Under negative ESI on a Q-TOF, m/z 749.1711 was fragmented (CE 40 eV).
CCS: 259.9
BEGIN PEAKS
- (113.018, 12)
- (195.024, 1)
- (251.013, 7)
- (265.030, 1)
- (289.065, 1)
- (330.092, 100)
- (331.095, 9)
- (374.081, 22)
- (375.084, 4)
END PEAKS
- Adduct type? [2M-H]-
- What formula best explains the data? C17H17N3O5S
- Which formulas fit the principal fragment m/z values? 330.092 C16H16N3O3S-; 113.018 C4H5N2S-
- Output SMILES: COc1ccccc1N1CC(C(=O)NCc2nc(C(=O)O)cs2)CC1=O
